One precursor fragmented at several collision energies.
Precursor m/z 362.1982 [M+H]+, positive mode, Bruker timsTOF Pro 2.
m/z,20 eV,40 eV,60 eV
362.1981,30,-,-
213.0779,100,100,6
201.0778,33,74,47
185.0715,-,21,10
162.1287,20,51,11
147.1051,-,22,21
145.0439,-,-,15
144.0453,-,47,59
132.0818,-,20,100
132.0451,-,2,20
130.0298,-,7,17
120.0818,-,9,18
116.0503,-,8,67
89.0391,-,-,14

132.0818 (C9H10N+) becomes the base peak at high energy, while 213.0779 (C11H9N4O+) holds that role at low energy.
Label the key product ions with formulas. 213.0779 C11H9N4O+; 201.0778 C10H9N4O+; 162.1287 C11H16N+; 147.1051 C10H13N+; 132.0818 C9H10N+; 120.0818 C8H10N+; 116.0503 C8H6N+; 89.0391 C7H5+. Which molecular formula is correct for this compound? C21H23N5O. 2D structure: CCC(C)c1ccccc1NCc1nnc2n(C)c(=O)c3ccccc3n12.
